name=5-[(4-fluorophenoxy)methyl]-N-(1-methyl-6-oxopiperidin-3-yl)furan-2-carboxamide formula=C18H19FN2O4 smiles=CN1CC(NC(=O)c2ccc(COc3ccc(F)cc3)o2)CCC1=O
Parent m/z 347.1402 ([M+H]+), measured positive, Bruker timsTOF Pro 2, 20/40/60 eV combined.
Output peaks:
m/e       height    label
81.0336   35        C5H5O+
108.0209  25        C6H4O2+
109.0287  59        C6H5O2+
112.0761  28        C6H10NO+
153.0676  21
205.0737  32
235.1087  100
347.1399  29        C18H20FN2O4+
